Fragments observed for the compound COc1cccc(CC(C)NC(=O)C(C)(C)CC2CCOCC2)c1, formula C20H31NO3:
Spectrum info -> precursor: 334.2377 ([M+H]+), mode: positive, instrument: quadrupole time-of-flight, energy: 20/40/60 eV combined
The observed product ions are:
141.1278 1000,
334.2382 756,
121.0652 571,
81.0702 283,
123.1172 196,
97.1015 183,
91.0545 145,
149.0966 137
Ion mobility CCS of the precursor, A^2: 177.8
